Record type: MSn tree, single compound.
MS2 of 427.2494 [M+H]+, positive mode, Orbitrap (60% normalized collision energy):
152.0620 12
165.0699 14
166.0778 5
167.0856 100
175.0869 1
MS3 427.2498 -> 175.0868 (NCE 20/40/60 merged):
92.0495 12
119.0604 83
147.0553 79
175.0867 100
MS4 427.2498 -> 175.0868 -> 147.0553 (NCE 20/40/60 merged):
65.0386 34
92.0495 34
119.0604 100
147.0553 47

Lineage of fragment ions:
C27H31N4O+ -(C17H20N2)-> C10H11N2O+ -(C2H4)-> C8H7N2O+
Q: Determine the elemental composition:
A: C27H30N4O
Q: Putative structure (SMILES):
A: O=c1[nH]c2ccccc2n1CCCN1CCN(C(c2ccccc2)c2ccccc2)CC1
Q: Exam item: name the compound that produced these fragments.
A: oxatomide
